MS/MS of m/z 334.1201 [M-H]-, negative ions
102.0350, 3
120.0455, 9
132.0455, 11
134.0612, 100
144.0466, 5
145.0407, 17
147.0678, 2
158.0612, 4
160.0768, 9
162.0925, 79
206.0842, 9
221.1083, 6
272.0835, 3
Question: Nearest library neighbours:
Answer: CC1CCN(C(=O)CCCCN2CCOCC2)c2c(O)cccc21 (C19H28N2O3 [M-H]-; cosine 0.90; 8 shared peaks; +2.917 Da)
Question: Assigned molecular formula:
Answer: C19H17N3O3
Question: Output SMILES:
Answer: CC1CCN(C(=O)c2n[nH]c(=O)c3ccccc23)c2c(O)cccc21
Question: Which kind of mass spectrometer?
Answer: Bruker timsTOF Pro 2
Question: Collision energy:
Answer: 60 eV
Question: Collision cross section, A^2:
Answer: 176.8
